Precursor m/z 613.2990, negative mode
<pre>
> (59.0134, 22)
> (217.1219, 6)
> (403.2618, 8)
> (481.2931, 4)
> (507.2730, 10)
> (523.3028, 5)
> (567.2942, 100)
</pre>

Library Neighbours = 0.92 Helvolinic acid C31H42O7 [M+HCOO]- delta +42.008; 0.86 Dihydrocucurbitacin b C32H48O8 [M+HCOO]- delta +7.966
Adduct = [M+HCOO]-
Neutral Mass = 568.3036
Formula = C33H44O8
Diagnostic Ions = 59.0134 = acetate or sugar cross-ring ion
Name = helvolic acid
Smiles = C12(C)C=CC(=O)C(C)C1C(OC(C)=O)C(=O)C1(C)C2CCC2C(=C(CCC=C(C)C)C(=O)O)C(OC(C)=O)CC21C
Main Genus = Aspergillus
Instrument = Orbitrap ID-X
Collision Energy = 15% (normalized)
